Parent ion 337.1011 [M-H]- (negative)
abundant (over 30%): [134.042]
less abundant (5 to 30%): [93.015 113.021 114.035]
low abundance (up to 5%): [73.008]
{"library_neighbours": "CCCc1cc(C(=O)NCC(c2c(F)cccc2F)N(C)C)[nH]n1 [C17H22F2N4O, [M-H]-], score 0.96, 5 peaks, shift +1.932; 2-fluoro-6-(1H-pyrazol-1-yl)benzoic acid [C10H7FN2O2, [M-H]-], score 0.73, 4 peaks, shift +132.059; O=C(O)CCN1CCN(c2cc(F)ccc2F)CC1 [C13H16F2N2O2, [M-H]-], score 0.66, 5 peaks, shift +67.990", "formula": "C16H16F2N2O4", "fragments": "113.021 C6H3F2-; 93.015 C6H2F-; 73.008 C6H-", "smiles": "CN(C)C(CNC(=O)c1cc(C(=O)O)co1)c1c(F)cccc1F", "name": "5-{[2-(2,6-difluorophenyl)-2-(dimethylamino)ethyl]carbamoyl}furan-3-carboxylic acid", "instrument": "Bruker timsTOF Pro 2", "collision_energy": "60 eV", "ccs": "185.7"}
